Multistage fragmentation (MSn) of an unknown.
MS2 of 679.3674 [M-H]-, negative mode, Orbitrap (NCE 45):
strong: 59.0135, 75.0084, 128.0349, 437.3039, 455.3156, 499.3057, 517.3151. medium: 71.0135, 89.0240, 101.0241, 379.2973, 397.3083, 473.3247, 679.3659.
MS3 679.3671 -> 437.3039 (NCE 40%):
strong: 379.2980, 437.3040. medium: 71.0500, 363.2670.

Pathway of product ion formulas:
C36H55O12- -(C7H14O9)-> C29H41O3-
formula: C36H56O12
name: Suavissimoside R1
smiles: OCC1OC(OC(=O)C23CCC(C)C(C)(O)C2C2=CCC4C5(C)CC(O)C(O)C(C)(C(=O)O)C5CCC4(C)C2(C)CC3)C(O)C(O)C1O
reported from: Rubus rigidus, Rubus ellipticus and others
